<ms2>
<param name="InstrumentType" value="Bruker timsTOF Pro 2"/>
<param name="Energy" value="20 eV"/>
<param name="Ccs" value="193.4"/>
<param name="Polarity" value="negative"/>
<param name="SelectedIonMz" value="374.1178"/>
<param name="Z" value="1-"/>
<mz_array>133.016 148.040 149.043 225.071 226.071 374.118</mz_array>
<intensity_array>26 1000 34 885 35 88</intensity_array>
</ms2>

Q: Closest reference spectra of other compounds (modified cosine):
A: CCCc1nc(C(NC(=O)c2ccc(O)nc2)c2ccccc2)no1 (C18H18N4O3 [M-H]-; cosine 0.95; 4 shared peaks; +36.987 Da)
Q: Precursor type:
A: [M-H]-
Q: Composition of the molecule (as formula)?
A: C18H21N3O4S
Q: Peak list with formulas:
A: 148.040 C8H6NO2-
Q: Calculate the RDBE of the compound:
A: 10
Q: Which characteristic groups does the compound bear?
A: amide, methoxy, sulfonamide, benzene ring, pyridine
Q: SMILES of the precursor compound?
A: CCNS(=O)(=O)c1ccc2c(c1)N(C(=O)Cc1ccc(OC)cn1)CC2
